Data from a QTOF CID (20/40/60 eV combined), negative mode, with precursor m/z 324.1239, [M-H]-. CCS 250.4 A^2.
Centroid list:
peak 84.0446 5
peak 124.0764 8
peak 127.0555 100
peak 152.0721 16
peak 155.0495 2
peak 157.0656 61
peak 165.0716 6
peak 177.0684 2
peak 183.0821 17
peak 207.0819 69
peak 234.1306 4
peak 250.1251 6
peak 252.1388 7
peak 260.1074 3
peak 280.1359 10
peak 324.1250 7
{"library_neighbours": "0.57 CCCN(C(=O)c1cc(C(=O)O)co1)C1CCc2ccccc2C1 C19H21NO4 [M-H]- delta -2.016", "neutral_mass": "325.1314", "formula": "C19H19NO4", "smiles": "C1(C(=O)O)(C(=O)N2CC(OCc3cccc4ccccc34)C2)CC1"}
